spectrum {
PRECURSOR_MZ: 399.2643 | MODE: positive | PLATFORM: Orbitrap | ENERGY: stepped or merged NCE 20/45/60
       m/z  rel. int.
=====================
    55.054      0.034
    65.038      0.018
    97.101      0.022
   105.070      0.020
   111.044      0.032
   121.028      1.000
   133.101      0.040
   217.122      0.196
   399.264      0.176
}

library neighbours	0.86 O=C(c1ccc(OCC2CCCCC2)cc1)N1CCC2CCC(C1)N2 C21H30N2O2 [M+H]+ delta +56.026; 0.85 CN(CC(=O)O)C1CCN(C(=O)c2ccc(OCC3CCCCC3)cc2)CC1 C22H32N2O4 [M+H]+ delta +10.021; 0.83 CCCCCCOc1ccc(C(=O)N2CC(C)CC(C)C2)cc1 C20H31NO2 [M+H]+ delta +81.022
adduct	[M+H]+
neutral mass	398.2569
formula	C24H34N2O3
fragments	217.122 C14H17O2+; 133.101 C10H13+; 121.028 C7H5O2+; 111.044 C6H7O2+; 55.054 C4H7+
smiles	O=C(c1ccc(OCC2CCCCC2)cc1)N1CC2(CCNCC2)C2COCC21
